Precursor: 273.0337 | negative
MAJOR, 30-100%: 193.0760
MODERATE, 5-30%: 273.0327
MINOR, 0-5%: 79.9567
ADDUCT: [M-H]-
FORMULA: C13H10N2O3S
RDBE: 10
CLASS: Phenylbenzimidazoles
NAME: Ensulizole
SMILES: O=S(=O)(O)c1ccc2nc(-c3ccccc3)[nH]c2c1
INSTRUMENT: Orbitrap ID-X
COLLISION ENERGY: 45% (normalized)
